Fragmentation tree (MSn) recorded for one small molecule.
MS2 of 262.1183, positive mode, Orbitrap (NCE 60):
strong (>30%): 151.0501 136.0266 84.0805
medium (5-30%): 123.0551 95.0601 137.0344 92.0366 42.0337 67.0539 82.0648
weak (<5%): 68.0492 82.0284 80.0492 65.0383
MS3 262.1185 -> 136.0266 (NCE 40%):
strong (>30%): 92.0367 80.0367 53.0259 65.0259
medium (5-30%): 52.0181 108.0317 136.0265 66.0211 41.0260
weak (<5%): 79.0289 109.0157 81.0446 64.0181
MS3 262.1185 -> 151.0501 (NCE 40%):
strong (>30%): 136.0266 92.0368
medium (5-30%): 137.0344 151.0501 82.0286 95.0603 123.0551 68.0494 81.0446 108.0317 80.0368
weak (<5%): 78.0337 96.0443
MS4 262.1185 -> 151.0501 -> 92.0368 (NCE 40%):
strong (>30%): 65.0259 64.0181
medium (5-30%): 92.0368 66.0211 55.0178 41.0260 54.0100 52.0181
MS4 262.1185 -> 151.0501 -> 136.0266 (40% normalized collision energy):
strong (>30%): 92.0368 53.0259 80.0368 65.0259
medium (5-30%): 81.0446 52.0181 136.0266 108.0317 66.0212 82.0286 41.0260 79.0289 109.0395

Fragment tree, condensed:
C13H16N3O3+ -(C7H12NO)-> C6H4N2O2+
C13H16N3O3+ -(C6H9NO)-> C7H7N2O2+ -(C2H3O2)-> C5H4N2+
C13H16N3O3+ -(C6H9NO)-> C7H7N2O2+ -(CH3)-> C6H4N2O2+
Q: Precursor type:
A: [M+H]+
Q: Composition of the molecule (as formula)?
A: C13H15N3O3
Q: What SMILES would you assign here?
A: COc1ncccc1N1C(=O)N2CCCC2(C)C1=O
